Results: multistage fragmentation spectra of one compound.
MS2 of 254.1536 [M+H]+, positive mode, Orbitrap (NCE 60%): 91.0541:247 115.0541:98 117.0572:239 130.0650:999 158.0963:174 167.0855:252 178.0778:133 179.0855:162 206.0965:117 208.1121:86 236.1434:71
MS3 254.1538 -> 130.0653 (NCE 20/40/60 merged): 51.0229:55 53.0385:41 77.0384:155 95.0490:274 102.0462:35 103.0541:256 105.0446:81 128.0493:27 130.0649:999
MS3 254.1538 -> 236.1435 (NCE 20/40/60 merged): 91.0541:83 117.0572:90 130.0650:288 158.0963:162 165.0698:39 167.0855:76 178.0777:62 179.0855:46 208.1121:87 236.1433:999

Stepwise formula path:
C17H20NO+ -(C8H12O)-> C9H8N+
C17H20NO+ -(H2O)-> C17H18N+
FORMULA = C17H19NO
SMILES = OC(c1ccccc1)(c1ccccc1)C1CCCN1
